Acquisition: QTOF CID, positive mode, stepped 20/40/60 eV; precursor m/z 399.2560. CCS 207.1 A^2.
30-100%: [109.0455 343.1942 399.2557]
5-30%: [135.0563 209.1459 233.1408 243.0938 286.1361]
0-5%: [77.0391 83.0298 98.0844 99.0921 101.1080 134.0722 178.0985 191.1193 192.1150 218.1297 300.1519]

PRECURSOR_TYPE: [M+H]+. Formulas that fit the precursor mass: C23H31FN4O (+1.3 ppm), C18H34N6O2S (+5.8 ppm), C12H31FN10O4 (-6.7 ppm); 49 CHNOPSFCl formulas within 10 ppm. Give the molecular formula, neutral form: C23H31FN4O. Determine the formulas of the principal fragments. 343.1942 C19H24FN4O+; 135.0563 C7H7N2O+; 109.0455 C7H6F+. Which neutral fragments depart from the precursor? C4H8 (butene) to 343.1942. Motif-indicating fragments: 109.0455 = fluorobenzyl. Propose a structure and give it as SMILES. CC1CN(Cc2ccc(F)cc2)CCN1C(=O)c1cc(C2CC2)n(C(C)(C)C)n1. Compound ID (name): 1-(1-tert-butyl-5-cyclopropyl-1H-pyrazole-3-carbonyl)-4-[(4-fluorophenyl)methyl]-2-methylpiperazine.
